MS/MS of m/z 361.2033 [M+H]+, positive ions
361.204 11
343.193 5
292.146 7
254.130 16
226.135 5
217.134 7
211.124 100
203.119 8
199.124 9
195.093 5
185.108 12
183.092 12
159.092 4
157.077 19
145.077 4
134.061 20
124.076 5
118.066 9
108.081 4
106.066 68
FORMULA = C22H24N4O
FRAGMENTS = 211.124 C14H15N2+; 134.061 C8H8NO+; 106.066 C7H8N+
NAME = 4-ethyl-2-[2-(4-phenyl-1H-imidazol-2-yl)piperidine-1-carbonyl]pyridine
SMILES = CCc1ccnc(C(=O)N2CCCCC2c2nc(-c3ccccc3)c[nH]2)c1
INSTRUMENT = Bruker timsTOF Pro 2
COLLISION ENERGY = 40 eV
CCS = 193.6
